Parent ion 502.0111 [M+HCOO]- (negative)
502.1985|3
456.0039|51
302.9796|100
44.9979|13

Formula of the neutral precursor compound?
C17H20BrN3O3S2
Which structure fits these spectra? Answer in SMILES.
CC(NC(=O)N1CCN(S(=O)(=O)c2cccc(Br)c2)CC1)c1cccs1
Instrument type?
Orbitrap ID-X
Collision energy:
NCE 20
